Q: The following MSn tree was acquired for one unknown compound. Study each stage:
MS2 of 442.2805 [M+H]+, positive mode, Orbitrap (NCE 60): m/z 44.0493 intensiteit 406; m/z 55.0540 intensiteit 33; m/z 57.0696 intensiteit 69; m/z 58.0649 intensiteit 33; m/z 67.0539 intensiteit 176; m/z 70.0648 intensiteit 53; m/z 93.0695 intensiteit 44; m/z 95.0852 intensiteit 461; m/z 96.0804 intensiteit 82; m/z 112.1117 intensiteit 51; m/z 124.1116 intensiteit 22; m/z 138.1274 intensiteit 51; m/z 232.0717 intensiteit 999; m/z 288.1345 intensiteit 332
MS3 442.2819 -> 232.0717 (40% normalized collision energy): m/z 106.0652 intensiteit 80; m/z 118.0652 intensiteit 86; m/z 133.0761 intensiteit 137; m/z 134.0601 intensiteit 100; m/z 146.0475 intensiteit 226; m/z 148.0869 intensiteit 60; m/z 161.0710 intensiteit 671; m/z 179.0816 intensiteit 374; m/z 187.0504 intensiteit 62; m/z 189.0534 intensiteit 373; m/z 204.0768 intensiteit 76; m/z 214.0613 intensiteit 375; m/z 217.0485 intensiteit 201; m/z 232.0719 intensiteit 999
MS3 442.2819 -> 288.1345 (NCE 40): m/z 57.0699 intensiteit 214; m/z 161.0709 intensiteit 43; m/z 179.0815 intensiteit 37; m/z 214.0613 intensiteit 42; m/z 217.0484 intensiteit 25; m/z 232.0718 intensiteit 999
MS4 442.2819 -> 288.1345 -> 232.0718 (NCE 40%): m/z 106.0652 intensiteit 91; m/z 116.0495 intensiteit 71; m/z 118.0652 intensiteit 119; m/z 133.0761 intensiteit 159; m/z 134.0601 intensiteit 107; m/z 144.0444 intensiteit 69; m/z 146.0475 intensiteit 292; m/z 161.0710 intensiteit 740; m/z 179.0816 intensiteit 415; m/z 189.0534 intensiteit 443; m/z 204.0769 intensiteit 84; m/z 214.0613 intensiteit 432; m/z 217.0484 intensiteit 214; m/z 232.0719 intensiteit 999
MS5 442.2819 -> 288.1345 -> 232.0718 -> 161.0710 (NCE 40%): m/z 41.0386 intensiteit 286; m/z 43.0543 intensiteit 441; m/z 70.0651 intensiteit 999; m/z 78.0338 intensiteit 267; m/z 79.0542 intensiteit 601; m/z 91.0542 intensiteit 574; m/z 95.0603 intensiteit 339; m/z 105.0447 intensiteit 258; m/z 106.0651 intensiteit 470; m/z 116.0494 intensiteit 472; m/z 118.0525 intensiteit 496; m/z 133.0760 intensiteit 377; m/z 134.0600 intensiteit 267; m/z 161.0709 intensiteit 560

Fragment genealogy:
C24H36N5O3+ -(C13H26N2)-> C11H10N3O3+
C24H36N5O3+ -(C9H18N2)-> C15H18N3O3+ -(C4H8)-> C11H10N3O3+
Which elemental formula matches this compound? C24H35N5O3. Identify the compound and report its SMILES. CC(C)Cn1c(=O)[nH]c(=O)c2c(C(=O)N3CCCC34CCN(C)CC4)cc(C(C)C)nc21.
